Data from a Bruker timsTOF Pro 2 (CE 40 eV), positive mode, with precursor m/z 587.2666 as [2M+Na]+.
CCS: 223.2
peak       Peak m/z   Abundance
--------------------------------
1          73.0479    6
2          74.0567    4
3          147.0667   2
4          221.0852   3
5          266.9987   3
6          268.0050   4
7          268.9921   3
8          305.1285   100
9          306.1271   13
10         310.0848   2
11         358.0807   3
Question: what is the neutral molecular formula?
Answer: C14H19FN2O3
Question: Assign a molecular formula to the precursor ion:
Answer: C28H38F2N4NaO6+
